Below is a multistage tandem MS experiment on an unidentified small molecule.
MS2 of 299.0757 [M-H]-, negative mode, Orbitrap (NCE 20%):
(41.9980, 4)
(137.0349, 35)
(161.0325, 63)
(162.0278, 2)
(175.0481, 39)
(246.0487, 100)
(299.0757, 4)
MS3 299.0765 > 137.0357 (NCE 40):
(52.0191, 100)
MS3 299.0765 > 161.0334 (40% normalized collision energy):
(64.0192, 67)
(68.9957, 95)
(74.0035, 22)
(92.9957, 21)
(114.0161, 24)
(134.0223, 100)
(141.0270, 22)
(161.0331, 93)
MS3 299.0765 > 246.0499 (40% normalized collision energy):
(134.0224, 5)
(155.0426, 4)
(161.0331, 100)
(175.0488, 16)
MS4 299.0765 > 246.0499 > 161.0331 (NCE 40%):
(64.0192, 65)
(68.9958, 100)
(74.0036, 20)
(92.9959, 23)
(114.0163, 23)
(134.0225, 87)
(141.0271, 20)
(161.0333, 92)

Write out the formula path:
C12H10F3N4O2- -(C6H5F3N2)-> C6H5N2O2-
C12H10F3N4O2- -(C6H6N2O2)-> C6H4F3N2-
C12H10F3N4O2- -(C3H3N)-> C9H7F3N3O2- -(C3H3NO2)-> C6H4F3N2-
formula	C12H11F3N4O2
smiles	CN(CCC#N)C(=O)C(=O)Nc1cc(C(F)(F)F)ccn1
